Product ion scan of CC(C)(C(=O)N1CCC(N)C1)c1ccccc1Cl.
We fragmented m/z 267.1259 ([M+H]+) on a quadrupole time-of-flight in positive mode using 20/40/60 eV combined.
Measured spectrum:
{125.0158, 999}; {153.0470, 470}; {267.1264, 167}; {89.0388, 78}; {99.0000, 31}; {115.0546, 29}
